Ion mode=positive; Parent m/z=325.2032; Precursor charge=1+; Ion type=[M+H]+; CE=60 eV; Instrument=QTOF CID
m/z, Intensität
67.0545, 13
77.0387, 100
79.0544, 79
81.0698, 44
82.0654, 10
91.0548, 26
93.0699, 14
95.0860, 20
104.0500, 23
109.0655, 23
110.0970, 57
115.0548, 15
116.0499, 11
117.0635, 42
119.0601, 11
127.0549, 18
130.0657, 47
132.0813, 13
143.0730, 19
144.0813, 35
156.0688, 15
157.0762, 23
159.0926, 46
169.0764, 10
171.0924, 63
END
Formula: C19H24N4O
Smiles: O=C(NCCc1ccnn1-c1ccccc1)C1NCC12CCCC2
Name: N-[2-(1-phenyl-1H-pyrazol-5-yl)ethyl]-2-azaspiro[3.4]octane-1-carboxamide
